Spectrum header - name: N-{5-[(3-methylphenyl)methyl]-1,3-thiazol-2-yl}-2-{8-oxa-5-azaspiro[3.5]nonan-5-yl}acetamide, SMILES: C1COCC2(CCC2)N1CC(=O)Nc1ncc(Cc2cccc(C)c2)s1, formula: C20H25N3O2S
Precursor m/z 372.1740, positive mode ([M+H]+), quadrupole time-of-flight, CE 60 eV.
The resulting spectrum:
• (72.0449; 15)
• (77.0387; 5)
• (79.0548; 5)
• (86.0604; 5)
• (96.0814; 3)
• (105.0707; 21)
• (110.0967; 3)
• (112.0762; 15)
• (140.1079; 100)
• (205.0798; 27)
• (217.0804; 8)
• (231.0584; 8)
Ion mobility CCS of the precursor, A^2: 198.1
